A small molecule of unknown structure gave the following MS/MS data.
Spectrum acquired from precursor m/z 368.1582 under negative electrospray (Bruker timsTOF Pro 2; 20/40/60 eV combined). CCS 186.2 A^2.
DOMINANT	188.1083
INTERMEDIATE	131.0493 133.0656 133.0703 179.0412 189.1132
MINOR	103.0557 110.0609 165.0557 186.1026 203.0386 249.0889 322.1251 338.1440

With [M-H]- as the ion type, we get M = 368.1582 + 1.0073 = 369.1655.
64 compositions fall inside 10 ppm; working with C21H21F2N3O (+0.6 ppm; RDBE 12).
Annotated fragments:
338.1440 C20H18F2N3-, loss of formaldehyde (CH2O)
188.1083 C12H14NO-, loss of C9H6F2N2
179.0412 C9H5F2N2-, loss of C12H15NO
133.0656 C9H9O-, loss of C12H11F2N3
131.0493 C9H7O-, loss of C12H13F2N3
Possible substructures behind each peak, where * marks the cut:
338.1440 *C1CN(c2nc(C(F)F)nc3ccccc23)CCC1c1ccccc1
188.1083 *N1CCC(c2ccccc2)C(CO)C1
179.0412 *c1nc(C(F)F)nc2ccccc12
133.0656 *C(CO)C(*)c1ccccc1
Best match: [(3R,4R)-1-[2-(difluoromethyl)quinazolin-4-yl]-4-phenylpiperidin-3-yl]methanol (C21H21F2N3O), SMILES C1C(CO)C(c2ccccc2)CCN1c1nc(C(F)F)nc2ccccc12
